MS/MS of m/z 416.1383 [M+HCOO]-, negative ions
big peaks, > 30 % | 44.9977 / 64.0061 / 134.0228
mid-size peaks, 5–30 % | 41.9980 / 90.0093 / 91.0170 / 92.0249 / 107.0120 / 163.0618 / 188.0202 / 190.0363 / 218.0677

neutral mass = 371.1416
candidate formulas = C17H25NO6S (-0.4 ppm), C14H26FNO7S (-3.5 ppm), C15H22ClF4N3O (+3.6 ppm), C18H21N5O2S (-4.0 ppm); 38 CHNOPSFCl formulas within 5 ppm
formula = C18H21N5O2S
groups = amide, thiophene
smiles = CCOc1nccn2c(CNC(=O)C3(c4cccs4)CCCC3)nnc12
instrument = Orbitrap ID-X
collision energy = NCE 60%
